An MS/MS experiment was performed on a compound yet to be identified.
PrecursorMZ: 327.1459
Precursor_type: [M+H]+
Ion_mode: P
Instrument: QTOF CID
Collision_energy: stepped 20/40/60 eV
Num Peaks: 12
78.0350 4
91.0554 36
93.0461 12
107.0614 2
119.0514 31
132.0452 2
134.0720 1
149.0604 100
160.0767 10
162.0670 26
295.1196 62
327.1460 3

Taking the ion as [M+H]+, the neutral mass is 327.1459 - 1.0073 = 326.1386 Da.
Accurate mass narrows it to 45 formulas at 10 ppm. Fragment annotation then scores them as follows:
C10H18N10OS +0.1 ppm, 100%
C14H19FN4O4 -1.3 ppm, 100%
C17H18N4O3 +2.2 ppm, 100%
Candidate C17H18N4O3 preferred (+2.2 ppm, RDBE 11); candidates such as C10H18N10OS achieve the same coverage only with more heteroatom kinds.
Major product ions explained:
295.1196 C16H15N4O2+, loss of methanol (CH4O)
162.0670 C8H8N3O+, loss of C9H11NO2
149.0604 C9H9O2+, loss of C8H10N4O
119.0514 C8H7O+, loss of C9H12N4O2
91.0554 C7H7+, loss of C10H12N4O3; benzyl/tropylium
Give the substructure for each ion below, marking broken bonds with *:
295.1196 *Cc1ccccc1C(=O)NCCn1nc2ccccn2c1=O
162.0670 *CCn1nc2ccccn2c1=O
149.0604 *C(=O)c1ccccc1COC
119.0514 *c1ccccc1COC
The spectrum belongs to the C17H18N4O3 compound COCc1ccccc1C(=O)NCCn1nc2ccccn2c1=O.
